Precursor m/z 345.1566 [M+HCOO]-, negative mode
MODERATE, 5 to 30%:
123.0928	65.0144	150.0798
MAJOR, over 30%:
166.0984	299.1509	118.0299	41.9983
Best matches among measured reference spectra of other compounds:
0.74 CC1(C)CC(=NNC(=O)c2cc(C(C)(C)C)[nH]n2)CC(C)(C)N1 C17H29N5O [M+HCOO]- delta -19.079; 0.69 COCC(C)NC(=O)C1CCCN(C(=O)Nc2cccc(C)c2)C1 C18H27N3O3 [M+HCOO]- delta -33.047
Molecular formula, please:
C16H20N4O2
Any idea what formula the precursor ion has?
C17H21N4O4-
Assign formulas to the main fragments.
299.1509 C16H19N4O2-; 166.0984 C8H12N3O-; 123.0928 C7H11N2-; 118.0299 C7H4NO-; 41.9983 CNO-
Report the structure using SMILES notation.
COc1ccc(C=NNC(=O)c2cc(C(C)(C)C)[nH]n2)cc1
MS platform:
Orbitrap ID-X, MSn scans merged into one pseudo-MS2
CE:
NCE 15/20/40/60 merged
